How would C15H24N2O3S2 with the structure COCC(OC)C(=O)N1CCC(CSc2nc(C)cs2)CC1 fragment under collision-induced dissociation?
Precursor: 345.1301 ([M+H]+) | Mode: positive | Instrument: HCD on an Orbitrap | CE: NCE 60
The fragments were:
98.0961 = 100 "C6H12N+", 59.0489 = 52 "C3H7O+", 131.9933 = 21 "C4H6NS2+", 81.0695 = 10 "C6H9+", 79.0539 = 9 "C6H7+", 89.0594 = 6 "C4H9O2+", 112.1117 = 5 "C7H14N+", 154.1223 = 4 "C9H16NO+"
